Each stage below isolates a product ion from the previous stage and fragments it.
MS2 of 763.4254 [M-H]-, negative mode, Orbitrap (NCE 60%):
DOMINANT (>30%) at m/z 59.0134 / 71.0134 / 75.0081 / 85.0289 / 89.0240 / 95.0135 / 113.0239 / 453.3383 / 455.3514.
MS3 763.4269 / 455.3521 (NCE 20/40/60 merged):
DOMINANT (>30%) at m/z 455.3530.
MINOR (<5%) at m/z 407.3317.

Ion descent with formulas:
C41H63O13-, minus C11H16O10 gives C30H47O3-
1. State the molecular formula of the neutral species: C41H64O13
2. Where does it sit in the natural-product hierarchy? Terpenoids > Triterpenoids
3. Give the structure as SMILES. CC1(C)CCC2(C(=O)O)CCC3(C)C(=CCC4C5(C)CCC(OC6OC(C(=O)O)C(O)C(OC7OCC(O)C(O)C7O)C6O)C(C)(C)C5CCC43C)C2C1
4. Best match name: Momordin Ic
5. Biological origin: Momordica cochinchinensis, Anredera baselloides and 1 more
